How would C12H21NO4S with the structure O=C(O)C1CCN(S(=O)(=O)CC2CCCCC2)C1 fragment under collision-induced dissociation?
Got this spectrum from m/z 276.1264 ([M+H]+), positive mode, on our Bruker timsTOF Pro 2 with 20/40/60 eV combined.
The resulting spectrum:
70.0652;25 = C4H8N+,97.1017;65 = C7H13+,98.0604;24 = C5H8NO+,116.0712;25 = C5H10NO2+,162.0226;100 = C5H8NO3S+,164.0196;7,230.1213;13 = C11H20NO2S+,258.1162;74 = C12H20NO3S+
CCS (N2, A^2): 161.5
